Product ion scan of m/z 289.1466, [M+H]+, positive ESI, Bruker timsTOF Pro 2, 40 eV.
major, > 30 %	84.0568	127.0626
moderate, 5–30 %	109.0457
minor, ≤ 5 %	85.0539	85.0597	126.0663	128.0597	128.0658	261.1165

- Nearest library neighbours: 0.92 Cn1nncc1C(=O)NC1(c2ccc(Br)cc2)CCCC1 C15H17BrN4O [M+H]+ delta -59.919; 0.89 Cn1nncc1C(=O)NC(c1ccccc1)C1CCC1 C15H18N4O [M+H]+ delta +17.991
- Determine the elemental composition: C15H17FN4O
- Key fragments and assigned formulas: 127.0626 C4H7N4O+, 109.0457 C7H6F+, 84.0568 C3H6N3+
- double_bond_equivalents: 9
- SMILES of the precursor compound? Cn1nncc1C(=O)NC1(Cc2cccc(F)c2)CCC1
- Assigned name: N-{1-[(3-fluorophenyl)methyl]cyclobutyl}-1-methyl-1H-1,2,3-triazole-5-carboxamide
